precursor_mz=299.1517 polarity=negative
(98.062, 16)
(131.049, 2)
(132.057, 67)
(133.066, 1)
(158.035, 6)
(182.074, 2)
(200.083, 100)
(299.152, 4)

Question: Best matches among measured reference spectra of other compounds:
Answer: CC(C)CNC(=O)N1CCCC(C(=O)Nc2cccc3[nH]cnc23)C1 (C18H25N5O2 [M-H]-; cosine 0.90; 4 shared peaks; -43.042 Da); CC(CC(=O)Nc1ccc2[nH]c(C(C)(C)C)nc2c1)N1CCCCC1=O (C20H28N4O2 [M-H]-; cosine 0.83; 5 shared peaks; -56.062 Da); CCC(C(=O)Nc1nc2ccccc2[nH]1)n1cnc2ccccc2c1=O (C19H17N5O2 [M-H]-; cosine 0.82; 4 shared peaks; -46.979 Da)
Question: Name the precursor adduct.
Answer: [M-H]-
Question: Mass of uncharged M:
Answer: 300.1586
Question: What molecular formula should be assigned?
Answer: C16H20N4O2
Question: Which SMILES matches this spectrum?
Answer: CC(CC(=O)Nc1cccc2[nH]cnc12)N1CCCCC1=O
Question: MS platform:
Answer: Bruker timsTOF Pro 2
Question: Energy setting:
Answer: stepped 20/40/60 eV
Question: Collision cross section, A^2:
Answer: 168.3
